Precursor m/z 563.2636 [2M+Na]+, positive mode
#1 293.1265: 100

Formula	C16H18N2O2
Fragments	293.1265 C16H18N2NaO2+
Instrument	Bruker timsTOF Pro 2
Collision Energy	20/40/60 eV combined
Ccs	244.9
